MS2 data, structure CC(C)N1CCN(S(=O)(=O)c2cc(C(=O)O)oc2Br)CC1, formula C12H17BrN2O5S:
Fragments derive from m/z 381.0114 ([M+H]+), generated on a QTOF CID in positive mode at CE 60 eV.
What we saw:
70.0659: 2%; 71.0740: 2%; 72.0823: 23%; 84.0825: 10%; 85.0768: 100%; 86.0981: 24%; 98.0847: 7%; 113.1082: 37%; 132.9277: 2%; 252.8815: 5%
CCS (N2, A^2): 175.6
